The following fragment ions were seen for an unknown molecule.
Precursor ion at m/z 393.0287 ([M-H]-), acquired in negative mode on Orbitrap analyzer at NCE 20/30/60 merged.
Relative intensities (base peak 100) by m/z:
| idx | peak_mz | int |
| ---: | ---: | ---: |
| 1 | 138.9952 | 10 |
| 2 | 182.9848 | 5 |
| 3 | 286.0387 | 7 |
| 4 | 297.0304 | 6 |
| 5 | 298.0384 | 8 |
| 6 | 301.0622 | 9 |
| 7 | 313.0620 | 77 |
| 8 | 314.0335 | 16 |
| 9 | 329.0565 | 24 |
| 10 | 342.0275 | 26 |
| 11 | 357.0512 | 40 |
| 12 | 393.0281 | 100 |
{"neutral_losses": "ClH (hydrogen chloride) to 357.0512", "formula": "C19H16Cl2O5", "name": "Ustin II", "smiles": "CC=C(C)c1c(Cl)c(O)c(C)c2c1Oc1cc(O)c(Cl)c(C)c1C(=O)O2"}
